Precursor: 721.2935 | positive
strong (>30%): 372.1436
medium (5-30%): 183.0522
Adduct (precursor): [2M+Na]+
Monoisotopic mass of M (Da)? 349.1539
Formula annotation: C19H19N5O2
Translate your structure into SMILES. CCC1CN(C(=O)c2cn(Cc3ccccn3)nn2)c2ccccc2O1
MS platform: Bruker timsTOF Pro 2
Which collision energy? 20/40/60 eV combined
Collision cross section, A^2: 275.9
